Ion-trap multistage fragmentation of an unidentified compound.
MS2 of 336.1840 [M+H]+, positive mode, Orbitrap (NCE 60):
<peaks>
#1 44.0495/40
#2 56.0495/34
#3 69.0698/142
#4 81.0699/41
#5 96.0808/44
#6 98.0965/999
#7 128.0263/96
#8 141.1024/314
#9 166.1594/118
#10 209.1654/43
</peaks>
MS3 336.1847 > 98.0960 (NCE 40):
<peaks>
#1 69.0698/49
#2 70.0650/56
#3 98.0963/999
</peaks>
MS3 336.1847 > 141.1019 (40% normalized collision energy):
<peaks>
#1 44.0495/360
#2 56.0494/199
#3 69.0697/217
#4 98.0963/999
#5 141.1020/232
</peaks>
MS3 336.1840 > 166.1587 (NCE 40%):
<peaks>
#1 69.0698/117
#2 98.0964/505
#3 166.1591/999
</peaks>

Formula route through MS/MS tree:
C18H27ClN3O+ -(C12H15ClN2O)-> C6H12N+
C18H27ClN3O+ -(C11H14ClN)-> C7H13N2O+
C18H27ClN3O+ -(C7H7ClN2O)-> C11H20N+
- Assigned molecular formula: C18H26ClN3O
- Candidate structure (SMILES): c1cccc(Cl)c1NC(=O)NCC1CCN(C2CCCC2)CC1
